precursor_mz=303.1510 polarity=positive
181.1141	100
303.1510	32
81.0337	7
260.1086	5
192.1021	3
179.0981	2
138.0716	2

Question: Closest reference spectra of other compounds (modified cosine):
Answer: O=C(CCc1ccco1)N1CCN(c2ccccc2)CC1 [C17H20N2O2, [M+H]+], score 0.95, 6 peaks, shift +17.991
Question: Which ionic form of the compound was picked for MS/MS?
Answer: [M+H]+
Question: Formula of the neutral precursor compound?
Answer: C17H19FN2O2
Question: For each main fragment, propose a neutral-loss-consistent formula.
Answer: 260.1086 C15H15FNO2+; 192.1021 C11H14NO2+; 181.1141 C10H14FN2+; 81.0337 C5H5O+
Question: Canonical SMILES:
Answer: O=C(CCc1ccco1)N1CCN(c2ccccc2F)CC1
Question: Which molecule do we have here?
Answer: 1-[4-(2-fluorophenyl)piperazin-1-yl]-3-(furan-2-yl)propan-1-one
Question: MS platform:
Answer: Bruker timsTOF Pro 2
Question: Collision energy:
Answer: 20 eV
Question: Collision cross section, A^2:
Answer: 171.2
